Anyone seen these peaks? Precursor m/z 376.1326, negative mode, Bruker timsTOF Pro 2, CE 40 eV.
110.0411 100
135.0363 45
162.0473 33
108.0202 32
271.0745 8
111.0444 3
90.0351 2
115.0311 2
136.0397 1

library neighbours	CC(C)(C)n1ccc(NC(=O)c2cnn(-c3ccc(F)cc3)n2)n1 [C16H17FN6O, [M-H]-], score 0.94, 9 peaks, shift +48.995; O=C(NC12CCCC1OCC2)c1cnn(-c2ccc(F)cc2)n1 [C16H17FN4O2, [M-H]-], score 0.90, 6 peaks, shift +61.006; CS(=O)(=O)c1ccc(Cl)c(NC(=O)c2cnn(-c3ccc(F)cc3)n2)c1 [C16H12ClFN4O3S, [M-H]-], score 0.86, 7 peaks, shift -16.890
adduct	[M-H]-
formula	C19H16FN7O
precursor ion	C19H15FN7O-
fragments	271.0745 C12H8FN6O-; 162.0473 C8H5FN3-; 108.0202 C4H2N3O-
rdbe	15
smiles	O=C(Nc1ccn(CCc2ccncc2)n1)c1cnn(-c2ccc(F)cc2)n1
